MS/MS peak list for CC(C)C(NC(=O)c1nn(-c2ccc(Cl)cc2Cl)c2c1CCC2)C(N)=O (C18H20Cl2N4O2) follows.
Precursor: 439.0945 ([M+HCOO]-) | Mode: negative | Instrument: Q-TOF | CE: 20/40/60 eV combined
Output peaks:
moz=179.0617 | ab=0.10 | assignment=C12H7N2-
moz=251.0142 | ab=0.97
moz=393.0899 | ab=1.00 | assignment=C18H19Cl2N4O2-
Ion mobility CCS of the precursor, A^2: 276.3
